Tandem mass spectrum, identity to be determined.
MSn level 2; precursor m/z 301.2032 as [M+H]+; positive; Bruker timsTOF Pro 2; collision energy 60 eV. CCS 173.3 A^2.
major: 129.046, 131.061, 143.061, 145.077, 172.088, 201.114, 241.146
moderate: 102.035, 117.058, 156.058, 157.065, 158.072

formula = C17H24N4O
smiles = COC1CCN(c2nc(N(C)C)c3ccccc3n2)CC1C
name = 2-(4-methoxy-3-methylpiperidin-1-yl)-N,N-dimethylquinazolin-4-amine
